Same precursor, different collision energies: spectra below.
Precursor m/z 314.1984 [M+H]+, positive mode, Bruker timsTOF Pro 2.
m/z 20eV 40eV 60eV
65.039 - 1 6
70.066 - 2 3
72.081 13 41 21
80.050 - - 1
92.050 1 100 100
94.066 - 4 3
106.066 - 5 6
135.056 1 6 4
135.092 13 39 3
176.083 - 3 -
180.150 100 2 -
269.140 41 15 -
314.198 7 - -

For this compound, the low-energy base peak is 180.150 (C10H18N3+) and the high-energy base peak is 92.050 (C6H6N+).
FORMULA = C17H23N5O
SMILES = c1ccncc1CNC(=O)N(CCN(C)C)Cc1cccnc1
NAME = 3-[2-(dimethylamino)ethyl]-1,3-bis[(pyridin-3-yl)methyl]urea
